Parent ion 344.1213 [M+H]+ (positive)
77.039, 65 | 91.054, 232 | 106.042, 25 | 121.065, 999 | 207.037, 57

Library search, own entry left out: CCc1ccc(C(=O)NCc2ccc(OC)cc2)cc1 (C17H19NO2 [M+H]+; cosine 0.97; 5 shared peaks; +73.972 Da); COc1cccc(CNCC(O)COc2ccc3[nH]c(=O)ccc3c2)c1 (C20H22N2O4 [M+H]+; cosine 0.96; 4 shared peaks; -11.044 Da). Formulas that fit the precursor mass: C12H20ClF6NO (+0.8 ppm), C18H15F2N3O2 (+2.3 ppm), C12H18ClN7O3 (-5.7 ppm), C13H18FN5O3S (+7.5 ppm); 69 CHNOPSFCl formulas within 10 ppm. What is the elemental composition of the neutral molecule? C18H15F2N3O2. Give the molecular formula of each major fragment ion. 207.037 C10H5F2N2O+; 121.065 C8H9O+; 91.054 C7H7+; 77.039 C6H5+. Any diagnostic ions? 91.054 = benzyl/tropylium, 77.039 = phenyl. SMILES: N(Cc1cccc(OC)c1)C(=O)c1ccn(-c2c(F)cccc2F)n1. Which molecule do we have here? 1-(2,6-difluorophenyl)-N-[(3-methoxyphenyl)methyl]-1H-pyrazole-3-carboxamide. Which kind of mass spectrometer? Bruker timsTOF Pro 2. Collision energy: 40 eV. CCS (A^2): 182.7.
